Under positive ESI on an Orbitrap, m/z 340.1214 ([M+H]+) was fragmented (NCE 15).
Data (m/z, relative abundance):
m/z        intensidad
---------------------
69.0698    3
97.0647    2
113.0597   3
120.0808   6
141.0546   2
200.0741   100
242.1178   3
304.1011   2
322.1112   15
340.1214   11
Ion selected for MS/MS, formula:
C16H22NO5S+
Neutral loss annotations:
H2O (water) to 322.1112
Which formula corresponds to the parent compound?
C16H21NO5S
Sum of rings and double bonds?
7
Report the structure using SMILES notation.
CS(=O)(=O)CCc1ccc(NC(=O)C2(C(=O)O)CCCC2)cc1
